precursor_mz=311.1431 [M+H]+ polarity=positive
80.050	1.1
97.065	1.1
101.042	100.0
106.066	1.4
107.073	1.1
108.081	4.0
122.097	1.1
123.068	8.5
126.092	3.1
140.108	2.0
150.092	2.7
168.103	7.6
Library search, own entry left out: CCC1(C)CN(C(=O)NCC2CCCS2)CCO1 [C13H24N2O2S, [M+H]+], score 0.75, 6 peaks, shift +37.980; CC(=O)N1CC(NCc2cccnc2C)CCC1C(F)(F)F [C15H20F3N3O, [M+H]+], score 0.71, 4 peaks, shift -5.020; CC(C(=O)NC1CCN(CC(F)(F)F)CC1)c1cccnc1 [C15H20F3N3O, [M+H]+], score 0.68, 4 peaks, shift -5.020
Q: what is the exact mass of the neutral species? 310.1351
Composition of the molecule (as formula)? C15H22N2O3S
Structure, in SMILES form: Cc1ccc(C2CN(C(=O)NC3CCCSC3)CCO2)o1
Which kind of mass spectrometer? Bruker timsTOF Pro 2
CE: 40 eV
Collision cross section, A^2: 170.6
